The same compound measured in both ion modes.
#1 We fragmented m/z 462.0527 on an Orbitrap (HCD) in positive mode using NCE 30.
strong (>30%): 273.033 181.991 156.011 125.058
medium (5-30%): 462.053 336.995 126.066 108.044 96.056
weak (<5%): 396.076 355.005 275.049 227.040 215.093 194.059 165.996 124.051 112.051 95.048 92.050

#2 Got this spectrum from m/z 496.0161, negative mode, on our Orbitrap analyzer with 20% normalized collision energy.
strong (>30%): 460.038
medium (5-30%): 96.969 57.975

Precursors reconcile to 461.0454 from 462.0527 as [M+H]+, 461.0467 from 496.0161 as [M+Cl]-.
Q: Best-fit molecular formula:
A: C18H15N5O6S2
Q: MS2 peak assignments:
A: from the [M+H]+ precursor, 273.033 C13H9N2O3S+; 181.991 C7H4NO3S+; 156.011 C6H6NO2S+; 126.066 C5H8N3O+; 125.058 C5H7N3O+
Q: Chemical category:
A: Benzenoids > Benzene and substituted derivatives > Benzenesulfonamides
Q: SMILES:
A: COc1nccnc1NS(=O)(=O)c1ccc(NC(=O)C=Cc2ccc([N+](=O)[O-])s2)cc1
Q: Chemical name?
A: Necrosulfonamide
